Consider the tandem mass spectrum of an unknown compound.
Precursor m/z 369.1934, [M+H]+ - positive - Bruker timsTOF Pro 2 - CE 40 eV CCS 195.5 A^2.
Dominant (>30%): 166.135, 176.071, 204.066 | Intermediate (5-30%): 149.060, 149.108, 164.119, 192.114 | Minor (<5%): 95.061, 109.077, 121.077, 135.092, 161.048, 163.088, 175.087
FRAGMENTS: 204.066 C11H10NO3+, 192.114 C10H14N3O+, 176.071 C10H10NO2+, 166.135 C9H16N3+, 164.119 C9H14N3+, 149.108 C9H13N2+, 95.061 C5H7N2+
FORMULA: C20H24N4O3
RDBE: 11
SMILES: COc1cc2cc(C(=O)N3CCC(c4cc(C)n[nH]4)CC3)[nH]c2cc1OC
